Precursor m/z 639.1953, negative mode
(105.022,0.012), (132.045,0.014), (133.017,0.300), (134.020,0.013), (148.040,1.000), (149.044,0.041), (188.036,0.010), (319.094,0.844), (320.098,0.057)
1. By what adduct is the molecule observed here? [2M-H]-
2. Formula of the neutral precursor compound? C15H16N2O6
3. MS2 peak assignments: 319.094 C15H15N2O6-, 148.040 C8H6NO2-
4. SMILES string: COc1cc(C#N)ccc1OCC(=O)N1CCOCC1C(=O)O
5. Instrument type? Bruker timsTOF Pro 2
6. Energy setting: 20/40/60 eV combined
7. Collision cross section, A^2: 241.4
